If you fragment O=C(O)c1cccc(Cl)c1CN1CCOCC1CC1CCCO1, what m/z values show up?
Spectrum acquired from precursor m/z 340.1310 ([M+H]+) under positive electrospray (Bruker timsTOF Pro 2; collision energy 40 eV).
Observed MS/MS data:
#m/z,Relative intensity,annotation
85.0527,10.4,C4H7NO+
86.0605,8.9,C4H8NO+
125.0159,3.3,C7H6Cl+
153.0112,4.8,C8H6ClO+
165.0114,3.2,C9H6ClO+
166.0071,3.7,C8H5ClNO+
169.0059,100.0,C8H6ClO2+
193.0061,6.2,C10H6ClO2+
194.0375,33.6,C10H9ClNO+
206.0375,26.9,C11H9ClNO+
208.0528,2.9,C11H11ClNO+
212.0482,7.2,C10H11ClNO2+
236.0483,13.6,C12H11ClNO2+
254.0586,75.6,C12H13ClNO3+
340.1317,8.0,C17H23ClNO4+
Ion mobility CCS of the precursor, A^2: 167.6
